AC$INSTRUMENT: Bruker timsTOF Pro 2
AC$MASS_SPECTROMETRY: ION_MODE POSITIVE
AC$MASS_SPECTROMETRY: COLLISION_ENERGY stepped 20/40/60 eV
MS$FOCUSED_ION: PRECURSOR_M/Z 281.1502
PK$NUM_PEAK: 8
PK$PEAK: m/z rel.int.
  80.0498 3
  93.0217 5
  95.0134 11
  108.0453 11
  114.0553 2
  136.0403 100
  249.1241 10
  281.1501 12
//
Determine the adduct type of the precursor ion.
[M+H]+
Which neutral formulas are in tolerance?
C14H20N2O4 (+2.2 ppm), C12H25O5P (-3.7 ppm), C13H25ClO4 (-4.3 ppm), C12H17FN6O (-6.7 ppm), C14H20F4O (-7.5 ppm); 19 CHNOPSFCl formulas within 10 ppm
What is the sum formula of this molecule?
C14H20N2O4
Note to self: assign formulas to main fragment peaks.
136.0403 C7H6NO2+, 108.0453 C6H6NO+, 95.0134 C5H3O2+
What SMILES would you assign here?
COCCC1COCCN1C(=O)c1ccc(OC)nc1
Compound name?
3-(2-methoxyethyl)-4-(6-methoxypyridine-3-carbonyl)morpholine
